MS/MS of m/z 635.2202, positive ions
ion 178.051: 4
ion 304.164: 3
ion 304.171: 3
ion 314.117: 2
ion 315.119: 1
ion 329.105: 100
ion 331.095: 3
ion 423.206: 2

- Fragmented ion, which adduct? [2M+Na]+
- Candidate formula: C14H18N4O2S
- What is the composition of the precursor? C28H36N8NaO4S2+
- Which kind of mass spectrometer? Bruker timsTOF Pro 2
- CE: 40 eV
- Collision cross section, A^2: 253.4
